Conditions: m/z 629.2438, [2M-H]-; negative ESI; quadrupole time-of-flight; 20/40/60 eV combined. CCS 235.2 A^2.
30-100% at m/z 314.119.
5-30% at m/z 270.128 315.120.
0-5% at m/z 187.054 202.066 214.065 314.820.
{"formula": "C13H21N3O4S", "fragments": "270.128 C12H20N3O2S-, 202.066 C7H12N3O2S-", "groups": "carboxylic acid, sulfonamide, piperidine, imidazole", "smiles": "CC(C)Cn1cnc(S(=O)(=O)N2CCC(C(=O)O)CC2)c1"}
